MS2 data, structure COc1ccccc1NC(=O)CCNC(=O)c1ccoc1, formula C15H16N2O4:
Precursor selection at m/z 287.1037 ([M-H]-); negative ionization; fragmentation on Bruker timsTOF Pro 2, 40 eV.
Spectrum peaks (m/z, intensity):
**High, >30%** 107.0376
**Mid, 5-30%** 122.0622, 134.0257
**Low, <5%** 110.0240, 161.0482, 144.0447
CCS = 166.3
